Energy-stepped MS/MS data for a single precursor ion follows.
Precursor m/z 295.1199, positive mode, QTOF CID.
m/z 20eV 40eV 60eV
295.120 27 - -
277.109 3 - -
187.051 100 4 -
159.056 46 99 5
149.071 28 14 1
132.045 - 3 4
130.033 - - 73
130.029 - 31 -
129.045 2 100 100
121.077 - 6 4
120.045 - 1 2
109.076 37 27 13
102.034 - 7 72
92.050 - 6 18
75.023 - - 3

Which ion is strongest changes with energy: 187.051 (C10H7N2O2+) at the low end, 129.045 (C8H5N2+) at the high end.
1. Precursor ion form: [M+H]+
2. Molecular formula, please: C16H14N4O2
3. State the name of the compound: N-(6-methylpyridin-2-yl)-2-(2-oxo-1,2-dihydroquinoxalin-1-yl)acetamide
4. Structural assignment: Cc1cccc(NC(=O)Cn2c(=O)cnc3ccccc32)n1
